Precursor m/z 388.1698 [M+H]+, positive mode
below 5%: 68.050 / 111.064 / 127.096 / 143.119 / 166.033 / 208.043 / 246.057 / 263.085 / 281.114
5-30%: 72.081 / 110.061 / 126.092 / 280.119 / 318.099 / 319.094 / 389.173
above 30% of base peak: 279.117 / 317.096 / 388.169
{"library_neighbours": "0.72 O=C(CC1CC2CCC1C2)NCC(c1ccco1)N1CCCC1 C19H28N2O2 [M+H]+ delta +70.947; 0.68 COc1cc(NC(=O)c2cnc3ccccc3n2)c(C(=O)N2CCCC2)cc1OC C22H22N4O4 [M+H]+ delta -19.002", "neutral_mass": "387.1617", "formula": "C20H25N3O3S", "precursor_ion": "C20H26N3O3S+", "neutral_losses": "C4H9N (pyrrolidine) to 317.096", "groups": "amide; thioether; benzene ring; pyrrolidine", "smiles": "Cc1noc(C)c1CSc1ccccc1C(=O)NCCC(=O)N1CCCC1", "instrument": "Bruker timsTOF Pro 2", "collision_energy": "20 eV", "ccs": "180.8"}
